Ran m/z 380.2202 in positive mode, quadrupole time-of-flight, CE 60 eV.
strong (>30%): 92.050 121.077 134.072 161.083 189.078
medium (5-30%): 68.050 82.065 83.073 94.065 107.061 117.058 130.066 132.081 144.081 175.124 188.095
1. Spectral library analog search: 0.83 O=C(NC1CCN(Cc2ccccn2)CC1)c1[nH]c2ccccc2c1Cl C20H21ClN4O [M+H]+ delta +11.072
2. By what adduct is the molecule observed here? [M+H]+
3. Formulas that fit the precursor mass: C20H25N7O (+2.3 ppm), C18H35Cl2N3O (-7.4 ppm), C14H30ClN7O3 (+8.1 ppm); 42 CHNOPSFCl formulas within 10 ppm
4. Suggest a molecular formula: C20H25N7O
5. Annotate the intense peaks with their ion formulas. 189.078 C9H9N4O+; 121.077 C7H9N2+; 92.050 C6H6N+
6. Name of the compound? 2-{5,7-dimethyl-[1,2,4]triazolo[1,5-a]pyrimidin-2-yl}-N-{1-[(pyridin-2-yl)methyl]piperidin-4-yl}acetamide
7. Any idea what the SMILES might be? Cc1cc(C)n2nc(CC(=O)NC3CCN(Cc4ccccn4)CC3)nc2n1
